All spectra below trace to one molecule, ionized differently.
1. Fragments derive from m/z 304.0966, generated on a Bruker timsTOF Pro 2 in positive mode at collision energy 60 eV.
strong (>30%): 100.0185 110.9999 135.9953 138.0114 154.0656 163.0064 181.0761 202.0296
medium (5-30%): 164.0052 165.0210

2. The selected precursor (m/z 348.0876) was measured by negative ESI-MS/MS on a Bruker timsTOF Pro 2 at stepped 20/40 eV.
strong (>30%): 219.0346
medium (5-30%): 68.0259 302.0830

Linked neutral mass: 303.0893 from 304.0966 as [M+H]+; 303.0894 from 348.0876 as [M+HCOO]-
Question: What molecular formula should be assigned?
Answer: C14H14ClN5O
Question: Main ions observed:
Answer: from the [M+HCOO]- precursor, 302.0830 C14H13ClN5O-, 219.0346 C11H8ClN2O-, 68.0259 C2H2N3-
Question: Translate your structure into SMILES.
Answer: N#Cc1cc(Cl)ccc1N1CCC(O)(Cn2ccnn2)C1
